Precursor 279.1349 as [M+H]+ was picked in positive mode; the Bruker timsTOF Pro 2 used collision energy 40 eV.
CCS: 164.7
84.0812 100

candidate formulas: C14H24ClFS (+1.8 ppm), C12H23O5P (-2.5 ppm), C14H18N2O4 (+3.5 ppm); 20 CHNOPSFCl formulas within 10 ppm
formula: C14H18N2O4
name: 5-[2-(pyrrolidin-1-yl)acetyl]-4H,5H,6H,7H-furo[3,2-c]pyridine-4-carboxylic acid
smiles: C1(C(=O)O)c2ccoc2CCN1C(=O)CN1CCCC1
